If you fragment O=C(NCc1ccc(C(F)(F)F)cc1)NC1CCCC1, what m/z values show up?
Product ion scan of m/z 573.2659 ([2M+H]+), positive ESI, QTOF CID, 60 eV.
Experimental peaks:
strong (>30%): 159.042
medium (5-30%): 69.069 109.043 160.036 176.067 219.072
weak (<5%): 87.102
